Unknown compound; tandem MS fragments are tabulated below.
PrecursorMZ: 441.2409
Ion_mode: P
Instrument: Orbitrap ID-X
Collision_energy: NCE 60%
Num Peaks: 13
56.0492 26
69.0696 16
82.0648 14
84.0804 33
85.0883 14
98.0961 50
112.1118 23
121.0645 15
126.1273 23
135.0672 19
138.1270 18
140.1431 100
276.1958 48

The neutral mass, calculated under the [M+H]+ assumption, is 441.2409 - 1.0073 = 440.2336 Da.
formula_candidates=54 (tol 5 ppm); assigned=C22H36N2O5S; error=-2.0 ppm; rdbe=6
Breaking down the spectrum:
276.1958 C17H26NO2+, loss of C5H11NO3S
140.1431 C9H18N+, loss of C13H19NO5S
138.1270 C9H16N+, loss of C13H21NO5S
135.0672 C8H9NO+, loss of C14H28NO4S
126.1273 C8H16N+, loss of C14H21NO5S
112.1118 C7H14N+, loss of C15H23NO5S
98.0961 C6H12N+, loss of C16H25NO5S
84.0804 C5H10N+, loss of C17H27NO5S; tetrahydropyridinium (piperidine type)
56.0492 C3H6N+, loss of C19H31NO5S
The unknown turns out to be tirofiban; its formula is C22H36N2O5S and its SMILES is c1(CC(NS(=O)(=O)CCCC)C(=O)O)ccc(OCCCCC2CCNCC2)cc1.
Note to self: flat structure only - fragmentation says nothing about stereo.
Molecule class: Carboxylic acids and derivatives / Amino acids, peptides, and analogues
